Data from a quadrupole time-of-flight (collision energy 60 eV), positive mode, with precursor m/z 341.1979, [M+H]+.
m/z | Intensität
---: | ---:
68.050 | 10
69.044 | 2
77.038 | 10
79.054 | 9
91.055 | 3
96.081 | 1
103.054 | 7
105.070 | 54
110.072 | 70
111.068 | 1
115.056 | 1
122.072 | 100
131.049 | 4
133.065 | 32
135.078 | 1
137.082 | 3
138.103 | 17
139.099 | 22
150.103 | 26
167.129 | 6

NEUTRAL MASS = 340.1899
PRECURSOR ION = C19H25N4O2+
FRAGMENTS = 150.103 C8H12N3+; 139.099 C6H11N4+; 138.103 C7H12N3+; 133.065 C9H9O+; 122.072 C6H8N3+; 110.072 C5H8N3+; 105.070 C8H9+; 68.050 C4H6N+
DIAGNOSTIC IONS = 77.038 = phenyl
FORMULA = C19H24N4O2
RDBE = 10
GROUPS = amide, benzene ring
NAME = N-[(5-cyclobutyl-4-methyl-4H-1,2,4-triazol-3-yl)methyl]-2-(3,4-dihydro-2H-1-benzopyran-4-yl)acetamide
SMILES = Cn1c(CNC(=O)CC2CCOc3ccccc32)nnc1C1CCC1
